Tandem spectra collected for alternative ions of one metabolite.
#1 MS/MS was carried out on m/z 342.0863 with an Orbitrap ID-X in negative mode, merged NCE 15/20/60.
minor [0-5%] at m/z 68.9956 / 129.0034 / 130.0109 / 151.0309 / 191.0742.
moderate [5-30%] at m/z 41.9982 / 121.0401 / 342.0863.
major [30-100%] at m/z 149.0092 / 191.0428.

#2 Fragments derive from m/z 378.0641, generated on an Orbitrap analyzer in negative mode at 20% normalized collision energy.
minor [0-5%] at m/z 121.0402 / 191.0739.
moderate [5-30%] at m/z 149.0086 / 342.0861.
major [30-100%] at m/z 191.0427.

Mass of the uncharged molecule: 343.0936 from 342.0863 as [M-H]-; 343.0947 from 378.0641 as [M+Cl]-.
Formula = C15H13F4N3O2
Fragments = from the [M+Cl]- precursor, 342.0861 C15H12F4N3O2-
Smiles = Cc1ccc(F)cc1NC(=O)C(C)n1nc(C(F)(F)F)ccc1=O
